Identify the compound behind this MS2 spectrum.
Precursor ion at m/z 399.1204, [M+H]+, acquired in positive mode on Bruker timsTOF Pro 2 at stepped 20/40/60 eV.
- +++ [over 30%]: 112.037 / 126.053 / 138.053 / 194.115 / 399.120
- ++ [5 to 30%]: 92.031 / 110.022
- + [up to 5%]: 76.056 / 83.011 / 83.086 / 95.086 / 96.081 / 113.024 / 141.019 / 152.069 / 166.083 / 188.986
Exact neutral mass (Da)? 398.1123. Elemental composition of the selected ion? C15H22F3N2O5S+. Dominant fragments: 194.115 C9H15F3N+; 138.053 C5H7F3N+; 126.053 C4H7F3N+; 112.037 C3H5F3N+; 110.022 C3H3F3N+. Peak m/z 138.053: C5H7F3N+. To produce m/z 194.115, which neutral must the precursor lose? C6H7NO5S. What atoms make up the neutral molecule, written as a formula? C15H21F3N2O5S. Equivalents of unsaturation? 5. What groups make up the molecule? ester, methoxy, tertiary amine, sulfonamide, piperidine, furan, trifluoromethyl. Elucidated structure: COC(=O)c1coc(S(=O)(=O)NC(C)C2CCN(CC(F)(F)F)CC2)c1.
